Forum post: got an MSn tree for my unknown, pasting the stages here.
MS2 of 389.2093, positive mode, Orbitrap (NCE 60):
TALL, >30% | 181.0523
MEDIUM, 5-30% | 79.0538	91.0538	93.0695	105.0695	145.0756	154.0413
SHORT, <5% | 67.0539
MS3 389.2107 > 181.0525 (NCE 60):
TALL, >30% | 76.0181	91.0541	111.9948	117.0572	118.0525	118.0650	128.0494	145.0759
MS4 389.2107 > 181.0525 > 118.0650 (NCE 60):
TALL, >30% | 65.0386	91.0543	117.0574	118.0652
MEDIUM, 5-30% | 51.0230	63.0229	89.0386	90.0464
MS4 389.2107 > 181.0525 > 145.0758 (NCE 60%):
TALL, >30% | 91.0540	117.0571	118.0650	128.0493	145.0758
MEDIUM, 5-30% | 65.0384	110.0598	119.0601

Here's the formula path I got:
C21H30ClN4O+ -(C12H20N2O)-> C9H10ClN2+ -(CH2ClN)-> C8H8N+
C21H30ClN4O+ -(C12H20N2O)-> C9H10ClN2+ -(ClH)-> C9H9N2+
Question: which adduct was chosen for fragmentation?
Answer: [M+H]+
Question: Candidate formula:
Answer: C21H29ClN4O
Question: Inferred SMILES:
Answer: O=C(c1ccc(Cl)c(N2CCCC2)n1)N1CCCCC12CC1CCC(C2)N1
